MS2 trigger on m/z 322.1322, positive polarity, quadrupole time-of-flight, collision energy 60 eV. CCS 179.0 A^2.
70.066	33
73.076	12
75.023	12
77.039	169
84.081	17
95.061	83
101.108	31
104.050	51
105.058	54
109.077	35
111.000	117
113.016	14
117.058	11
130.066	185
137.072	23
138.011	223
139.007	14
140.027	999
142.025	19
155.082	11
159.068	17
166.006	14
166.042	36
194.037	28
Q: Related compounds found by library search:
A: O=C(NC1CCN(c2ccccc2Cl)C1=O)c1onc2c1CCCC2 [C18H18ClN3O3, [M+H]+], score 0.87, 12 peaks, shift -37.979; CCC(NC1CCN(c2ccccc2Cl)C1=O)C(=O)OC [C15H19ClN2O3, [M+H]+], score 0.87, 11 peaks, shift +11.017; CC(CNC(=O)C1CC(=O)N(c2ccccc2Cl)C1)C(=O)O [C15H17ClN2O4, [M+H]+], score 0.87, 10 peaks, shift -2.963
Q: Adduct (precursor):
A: [M+H]+
Q: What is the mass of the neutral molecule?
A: 321.1244
Q: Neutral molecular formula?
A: C16H20ClN3O2
Q: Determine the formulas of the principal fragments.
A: 140.027 C7H7ClN+; 138.011 C7H5ClN+; 130.066 C9H8N+; 111.000 C6H4Cl+; 77.039 C6H5+
Q: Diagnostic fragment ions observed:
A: 77.039 = phenyl; 70.066 = pyrrolinium (proline/pyrrolidine immonium)
Q: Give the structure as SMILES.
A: CN(C(=O)C1CC(=O)N(c2ccccc2Cl)C1)C1CCNC1
Q: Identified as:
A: 1-(2-chlorophenyl)-N-methyl-5-oxo-N-(pyrrolidin-3-yl)pyrrolidine-3-carboxamide
